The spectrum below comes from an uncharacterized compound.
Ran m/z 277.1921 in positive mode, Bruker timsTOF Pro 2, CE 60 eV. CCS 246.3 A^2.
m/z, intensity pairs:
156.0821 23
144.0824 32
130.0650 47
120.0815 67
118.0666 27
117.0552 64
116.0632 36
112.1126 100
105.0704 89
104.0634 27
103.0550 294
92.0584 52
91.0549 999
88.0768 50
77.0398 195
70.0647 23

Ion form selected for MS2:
[M+H]+
Anyone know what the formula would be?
C16H24N2O2
Assigned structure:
CCC1CN(C(=O)C(CN)c2ccccc2)CC(C)O1
